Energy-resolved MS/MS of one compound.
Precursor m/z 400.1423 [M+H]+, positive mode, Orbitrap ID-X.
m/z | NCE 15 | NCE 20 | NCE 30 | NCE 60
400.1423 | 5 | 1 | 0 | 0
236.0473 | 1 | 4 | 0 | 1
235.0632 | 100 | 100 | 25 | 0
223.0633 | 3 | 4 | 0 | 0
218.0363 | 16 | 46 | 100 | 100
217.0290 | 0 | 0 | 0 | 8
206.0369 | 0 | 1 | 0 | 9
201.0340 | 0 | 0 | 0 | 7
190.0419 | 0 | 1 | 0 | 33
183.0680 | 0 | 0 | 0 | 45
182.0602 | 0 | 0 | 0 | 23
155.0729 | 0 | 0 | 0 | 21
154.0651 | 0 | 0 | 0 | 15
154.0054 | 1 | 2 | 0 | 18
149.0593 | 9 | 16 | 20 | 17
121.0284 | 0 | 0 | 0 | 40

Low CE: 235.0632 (C12H12ClN2O+) most intense. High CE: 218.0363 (C12H9ClNO+) most intense.
Q: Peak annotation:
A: 235.0632 C12H12ClN2O+; 218.0363 C12H9ClNO+; 190.0419 C11H9ClN+; 183.0680 C9H12ClN2+; 182.0602 C12H8NO+; 155.0729 C11H9N+; 154.0651 C11H8N+; 154.0054 C7H5ClNO+
Q: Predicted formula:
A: C21H22ClN3O3
Q: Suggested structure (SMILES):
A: CCOc1ccc(C(=O)N2CCC3(CC2)NC(=O)c2cccc(Cl)c2N3)cc1
Q: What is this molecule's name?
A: 8'-CHLORO-1-(4-ETHOXYBENZOYL)-3',4'-DIHYDRO-1'H-SPIRO[PIPERIDINE-4,2'-QUINAZOLIN]-4'-ONE
